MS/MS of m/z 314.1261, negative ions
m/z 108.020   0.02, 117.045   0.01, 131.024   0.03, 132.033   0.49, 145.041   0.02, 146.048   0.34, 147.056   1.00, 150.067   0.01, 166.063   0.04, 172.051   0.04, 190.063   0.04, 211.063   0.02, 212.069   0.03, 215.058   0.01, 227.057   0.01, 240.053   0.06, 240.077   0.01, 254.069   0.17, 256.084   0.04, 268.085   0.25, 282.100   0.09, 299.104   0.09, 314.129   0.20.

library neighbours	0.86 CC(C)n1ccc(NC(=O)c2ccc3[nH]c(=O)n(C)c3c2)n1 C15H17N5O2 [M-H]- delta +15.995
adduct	[M-H]-
candidate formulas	C15H17N5O3 (+0.8 ppm), C8H22FN7OS2 (+7.1 ppm), C10H23F2N5S2 (-9.3 ppm); 36 CHNOPSFCl formulas within 10 ppm
formula	C15H17N5O3
neutral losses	CH3 (a methyl radical) to 299.104, CH4O (methanol) to 282.100
groups	amide, methoxy, benzene ring, imidazole, pyrazole
smiles	COCCn1ccc(NC(=O)c2ccc3c(c2)[nH]c(=O)n3C)n1
instrument	Bruker timsTOF Pro 2
collision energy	40 eV
ccs	186.3
